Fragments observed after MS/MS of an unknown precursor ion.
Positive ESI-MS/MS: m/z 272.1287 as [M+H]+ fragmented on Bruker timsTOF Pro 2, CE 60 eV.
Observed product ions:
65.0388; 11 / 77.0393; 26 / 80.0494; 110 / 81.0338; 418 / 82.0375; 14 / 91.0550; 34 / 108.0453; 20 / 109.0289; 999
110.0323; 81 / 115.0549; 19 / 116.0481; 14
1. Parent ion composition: C16H18NO3+
2. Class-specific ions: 77.0393 = phenyl
3. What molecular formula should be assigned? C16H17NO3
4. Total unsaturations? 9
5. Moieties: amide; benzene ring; furan
6. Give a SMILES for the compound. c1cccc(NC(=O)c2coc(C)c2)c1OCC1CC1
7. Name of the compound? N-[2-(cyclopropylmethoxy)phenyl]-5-methylfuran-3-carboxamide
